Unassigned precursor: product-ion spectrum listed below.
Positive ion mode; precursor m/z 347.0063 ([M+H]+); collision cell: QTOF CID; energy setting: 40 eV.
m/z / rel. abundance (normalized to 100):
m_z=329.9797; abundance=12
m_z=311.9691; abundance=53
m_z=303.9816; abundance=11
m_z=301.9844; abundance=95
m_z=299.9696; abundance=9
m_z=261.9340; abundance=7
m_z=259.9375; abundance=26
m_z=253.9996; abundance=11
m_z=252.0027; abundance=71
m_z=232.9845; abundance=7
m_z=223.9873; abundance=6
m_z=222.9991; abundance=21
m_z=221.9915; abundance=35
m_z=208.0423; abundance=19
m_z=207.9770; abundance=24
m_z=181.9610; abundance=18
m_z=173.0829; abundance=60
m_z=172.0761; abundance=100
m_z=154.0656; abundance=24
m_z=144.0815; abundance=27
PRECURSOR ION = C12H16BrN2O3S+
NEUTRAL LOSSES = CH3NO (formamide (or NH3 + CO)) to 301.9844
FORMULA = C12H15BrN2O3S
SMILES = CS(=O)(=O)c1cccc(Br)c1N1CCC(C(N)=O)C1
